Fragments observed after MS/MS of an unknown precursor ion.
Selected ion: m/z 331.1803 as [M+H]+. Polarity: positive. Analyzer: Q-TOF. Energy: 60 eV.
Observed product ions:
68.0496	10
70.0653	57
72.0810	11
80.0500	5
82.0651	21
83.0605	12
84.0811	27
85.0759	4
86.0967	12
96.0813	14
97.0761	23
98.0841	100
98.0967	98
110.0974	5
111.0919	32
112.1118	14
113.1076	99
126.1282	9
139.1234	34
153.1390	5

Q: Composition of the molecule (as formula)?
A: C14H26N4O3S
Q: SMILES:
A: C1C(C)N(S(=O)(=O)c2c(C)cnn2C)CCN1CC(C)(C)O
